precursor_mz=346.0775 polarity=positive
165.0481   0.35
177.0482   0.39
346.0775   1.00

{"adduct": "[M+H]+", "candidate_formulas": "C17H16ClN3OS (-0.1 ppm), C11H15ClF3N3O4 (-0.3 ppm), C12H13F2N5O3S (-1.4 ppm), C7H16F5N5OS2 (-4.1 ppm), C18H17ClNO2P (+4.9 ppm); 45 CHNOPSFCl formulas within 5 ppm", "formula": "C17H16ClN3OS", "groups": "amide; benzene ring; thiophene; pyrazole; aryl chloride", "smiles": "C(C(=O)NCc1cc(-c2cccs2)nn1C)c1ccccc1Cl", "instrument": "Orbitrap ID-X", "collision_energy": "NCE 20%"}
